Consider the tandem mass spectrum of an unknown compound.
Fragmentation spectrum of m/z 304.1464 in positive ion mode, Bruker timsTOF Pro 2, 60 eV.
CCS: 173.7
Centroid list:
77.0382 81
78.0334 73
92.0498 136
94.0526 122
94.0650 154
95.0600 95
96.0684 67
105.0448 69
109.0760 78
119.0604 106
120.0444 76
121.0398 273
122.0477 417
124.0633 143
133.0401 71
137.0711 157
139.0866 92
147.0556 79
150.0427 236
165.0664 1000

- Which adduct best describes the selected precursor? [M+H]+
- What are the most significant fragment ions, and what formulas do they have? 165.0664 C8H9N2O2+; 122.0477 C6H6N2O+; 121.0398 C6H5N2O+
- Molecular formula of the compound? C16H18FN3O2
- RDBE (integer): 9
- Proposed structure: Cc1cc(=O)n(C)cc1NC(=O)NCCc1ccccc1F
- Common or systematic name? 3-(1,4-dimethyl-6-oxo-1,6-dihydropyridin-3-yl)-1-[2-(2-fluorophenyl)ethyl]urea
